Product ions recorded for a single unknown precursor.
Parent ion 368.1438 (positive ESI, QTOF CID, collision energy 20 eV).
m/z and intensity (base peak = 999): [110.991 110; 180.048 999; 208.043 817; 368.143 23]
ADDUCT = [M+H]+
FORMULA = C20H21N3O2S
GROUPS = amide, benzene ring, indole, pyrrolidine, thiophene
SMILES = O=C(NCCc1c[nH]c2ccccc12)C1CCCN1C(=O)c1cccs1
